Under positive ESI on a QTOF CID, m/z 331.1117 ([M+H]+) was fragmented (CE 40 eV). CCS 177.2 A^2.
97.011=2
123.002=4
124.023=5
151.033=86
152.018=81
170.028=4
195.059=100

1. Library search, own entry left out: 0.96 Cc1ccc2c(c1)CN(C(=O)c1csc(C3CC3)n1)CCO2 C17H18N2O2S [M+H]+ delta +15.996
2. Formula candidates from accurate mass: C17H18N2O3S (+1.8 ppm), C9H15ClN10O2 (-7.2 ppm), C14H20Cl2N4O (+9.1 ppm), C12H16F2N6OS (-9.1 ppm); 74 CHNOPSFCl formulas within 10 ppm
3. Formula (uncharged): C17H18N2O3S
4. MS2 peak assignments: 195.059 C9H11N2OS+; 152.018 C7H6NOS+; 151.033 C7H7N2S+; 124.023 C6H6NS+; 123.002 C5H3N2S+
5. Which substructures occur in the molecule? amide; methoxy; benzene ring; thiazole
6. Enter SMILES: COc1ccc2c(c1)CN(C(=O)c1csc(C3CC3)n1)CCO2
